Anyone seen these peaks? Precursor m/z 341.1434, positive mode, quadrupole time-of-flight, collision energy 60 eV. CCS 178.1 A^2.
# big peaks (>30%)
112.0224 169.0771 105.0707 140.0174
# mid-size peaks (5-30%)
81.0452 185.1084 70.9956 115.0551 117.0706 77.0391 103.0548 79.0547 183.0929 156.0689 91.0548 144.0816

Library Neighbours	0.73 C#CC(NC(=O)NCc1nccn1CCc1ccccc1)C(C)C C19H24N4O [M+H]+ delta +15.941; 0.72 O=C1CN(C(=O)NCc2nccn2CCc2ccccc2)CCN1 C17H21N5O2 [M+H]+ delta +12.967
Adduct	[M+H]+
Neutral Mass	340.1358
Formula	C18H20N4OS
Smiles	Cc1nc(C)c(C(=O)NCc2nccn2CCc2ccccc2)s1
